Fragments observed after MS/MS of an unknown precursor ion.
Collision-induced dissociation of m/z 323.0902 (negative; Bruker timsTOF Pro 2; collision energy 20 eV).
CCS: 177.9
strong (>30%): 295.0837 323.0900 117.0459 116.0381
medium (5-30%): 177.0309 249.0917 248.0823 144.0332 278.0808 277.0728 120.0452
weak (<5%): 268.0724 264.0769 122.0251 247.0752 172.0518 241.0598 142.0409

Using [M-H]-, the arithmetic 323.0902 + 1.0073 gives 324.0975 Da for M.
We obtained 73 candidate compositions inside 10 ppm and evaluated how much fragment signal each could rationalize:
C8H17F4N4O3P +0.1 ppm, 82%
C15H12N6O3 +1.2 ppm, 93%
C8H18ClN8O2P -1.3 ppm, 88%
C11H16F3N4O2P +3.6 ppm, 90%
best_formula=C15H12N6O3 ppm_error=+1.2 rdbe=13
Product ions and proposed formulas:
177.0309 C8H5N2O3-, loss of C7H6N4
122.0251 C6H4NO2-, loss of C9H7N5O
120.0452 C7H6NO-, loss of C8H5N5O2
117.0459 C7H5N2-, loss of C8H6N4O3
116.0381 C7H4N2-, loss of C8H7N4O3
Each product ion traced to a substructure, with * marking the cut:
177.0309 *C(=O)NCc1ccc([N+](=O)[O-])cc1
122.0251 *c1ccc([N+](=O)[O-])cc1
120.0452 *Cc1ccc([N+](*)=O)cc1
Note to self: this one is O=C(NCc1ccc([N+](=O)[O-])cc1)c1cccc(-n2cnnn2)c1, C15H12N6O3.
